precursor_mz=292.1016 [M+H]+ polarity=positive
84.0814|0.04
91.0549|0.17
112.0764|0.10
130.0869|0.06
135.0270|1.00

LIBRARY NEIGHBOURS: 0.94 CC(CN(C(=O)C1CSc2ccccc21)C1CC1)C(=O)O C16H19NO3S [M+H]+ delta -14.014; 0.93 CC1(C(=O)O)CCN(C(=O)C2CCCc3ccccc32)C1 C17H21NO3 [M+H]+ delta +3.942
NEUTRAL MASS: 291.0929
FORMULA: C15H17NO3S
DIAGNOSTIC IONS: 91.0549 = benzyl/tropylium, 84.0814 = tetrahydropyridinium (piperidine type)
SMILES: O=C(O)C1CCN(C(=O)C2CSc3ccccc32)CC1
INSTRUMENT: Bruker timsTOF Pro 2
COLLISION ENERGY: 40 eV
CCS: 163.9
